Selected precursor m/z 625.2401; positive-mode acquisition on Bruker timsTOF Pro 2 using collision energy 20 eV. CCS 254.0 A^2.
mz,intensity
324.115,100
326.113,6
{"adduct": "[2M+Na]+", "formula": "C16H19N3OS", "fragments": "324.115 C16H19N3NaOS+"}
